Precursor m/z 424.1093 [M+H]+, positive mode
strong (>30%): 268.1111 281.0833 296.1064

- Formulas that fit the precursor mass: C19H22ClN3O4S (+0.2 ppm), C16H25NO8S2 (-0.3 ppm), C15H26ClF3NO3PS (+2.0 ppm); 112 CHNOPSFCl formulas within 5 ppm
- What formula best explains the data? C19H22ClN3O4S
- What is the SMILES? c1(Cl)ccc(OC(C)(C)C(=O)Nc2cc3c(cc2C)N(C)S(=O)(=O)N3C)cc1
- Which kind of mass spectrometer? Orbitrap ID-X
- Collision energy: 30% (normalized)
